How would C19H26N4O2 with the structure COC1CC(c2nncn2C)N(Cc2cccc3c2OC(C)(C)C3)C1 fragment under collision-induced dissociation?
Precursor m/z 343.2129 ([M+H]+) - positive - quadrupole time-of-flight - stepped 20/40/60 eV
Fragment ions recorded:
```text
[91.055, 10] "C7H7+"
[105.071, 3] "C8H9+"
[119.050, 26] "C8H7O+"
[161.097, 100] "C11H13O+"
[260.165, 78] "C16H22NO2+"
```
